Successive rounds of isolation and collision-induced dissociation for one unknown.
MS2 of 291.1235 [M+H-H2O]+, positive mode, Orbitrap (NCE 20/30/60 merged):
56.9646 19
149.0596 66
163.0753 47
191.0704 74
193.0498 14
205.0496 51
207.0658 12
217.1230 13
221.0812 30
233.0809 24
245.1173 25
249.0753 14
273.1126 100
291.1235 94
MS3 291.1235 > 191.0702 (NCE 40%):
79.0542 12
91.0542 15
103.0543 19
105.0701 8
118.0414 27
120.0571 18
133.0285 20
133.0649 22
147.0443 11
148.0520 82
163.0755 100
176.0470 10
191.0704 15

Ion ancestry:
C16H19O5+ -(C5H8O2)-> C11H11O3+
formula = C16H20O6
class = Phenylpropanoids and polyketides > Isocoumarins and derivatives
smiles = COc1cc(OC)c2c(=O)oc(CC(O)CC(C)O)cc2c1
